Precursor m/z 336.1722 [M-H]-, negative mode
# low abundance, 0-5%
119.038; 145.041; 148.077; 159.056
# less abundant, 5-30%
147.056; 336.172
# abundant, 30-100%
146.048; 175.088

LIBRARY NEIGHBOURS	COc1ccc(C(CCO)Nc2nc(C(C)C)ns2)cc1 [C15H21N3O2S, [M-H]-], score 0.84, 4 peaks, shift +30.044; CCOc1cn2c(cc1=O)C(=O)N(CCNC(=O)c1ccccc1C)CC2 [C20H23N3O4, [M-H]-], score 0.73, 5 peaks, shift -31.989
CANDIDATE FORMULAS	C20H23N3O2 (+1.3 ppm), C12H27N5O4S (+3.3 ppm), C19H28ClNO2 (-4.1 ppm); 15 CHNOPSFCl formulas within 5 ppm
FORMULA	C20H23N3O2
SMILES	CCN1C(=O)Cc2cc(NC(=O)NCCCc3ccccc3)ccc21
INSTRUMENT	Orbitrap ID-X, MSn scans merged into one pseudo-MS2
COLLISION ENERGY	merged NCE 20/30/40/60
